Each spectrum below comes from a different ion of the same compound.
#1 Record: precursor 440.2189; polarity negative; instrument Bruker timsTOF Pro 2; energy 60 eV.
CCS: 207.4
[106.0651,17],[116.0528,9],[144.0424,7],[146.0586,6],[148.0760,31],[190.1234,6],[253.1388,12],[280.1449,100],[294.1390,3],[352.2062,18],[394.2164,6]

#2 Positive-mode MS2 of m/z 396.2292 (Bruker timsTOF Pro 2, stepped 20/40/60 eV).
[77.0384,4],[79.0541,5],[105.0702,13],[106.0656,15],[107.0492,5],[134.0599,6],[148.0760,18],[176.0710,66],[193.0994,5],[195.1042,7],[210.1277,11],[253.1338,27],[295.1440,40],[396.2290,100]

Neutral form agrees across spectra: 395.2207 from 440.2189 as [M+HCOO]-, 395.2219 from 396.2292 as [M+H]+.
Which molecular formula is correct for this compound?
C23H29N3O3
What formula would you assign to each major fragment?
from the [M+H]+ precursor, 295.1440 C18H19N2O2+, 253.1338 C16H17N2O+, 176.0710 C10H10NO2+, 148.0760 C9H10NO+, 106.0656 C7H8N+
Resolved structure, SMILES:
CC(=O)Nc1cc(C(=O)NCc2cccc(CN3CCOC(C)C3)c2)ccc1C
